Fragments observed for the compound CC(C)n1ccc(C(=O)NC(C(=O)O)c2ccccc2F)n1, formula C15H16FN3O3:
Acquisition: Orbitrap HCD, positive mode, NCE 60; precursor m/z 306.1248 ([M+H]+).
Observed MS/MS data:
Strong	95.024 [C4H3N2O+]
Medium	113.034, 137.071 [C7H9N2O+], 155.082
Weak	124.056 [C7H7FN+]
